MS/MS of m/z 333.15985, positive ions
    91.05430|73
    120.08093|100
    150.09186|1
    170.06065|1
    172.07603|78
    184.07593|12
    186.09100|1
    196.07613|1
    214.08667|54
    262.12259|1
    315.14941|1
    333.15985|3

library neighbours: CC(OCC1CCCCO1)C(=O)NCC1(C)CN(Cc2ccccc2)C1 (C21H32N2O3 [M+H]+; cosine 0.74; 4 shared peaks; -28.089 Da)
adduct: [M+H]+
candidate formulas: C21H20N2O2 (+0.3 ppm), C15H25ClF4O (-1.3 ppm), C12H26ClFN2O5 (+3.4 ppm), C14H17FN8O (+4.9 ppm); 25 CHNOPSFCl formulas within 5 ppm
formula: C21H20N2O2
fragments: 214.08667 C13H12NO2+; 184.07593 C12H10NO+; 172.07603 C11H10NO+; 120.08093 C8H10N+; 91.05430 C7H7+
diagnostic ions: 91.05430 = benzyl/tropylium
smiles: CC(=O)Nc1cccc2ccc3c(c12)CN(Cc1ccccc1)CO3
instrument: Orbitrap ID-X
collision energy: NCE 30%
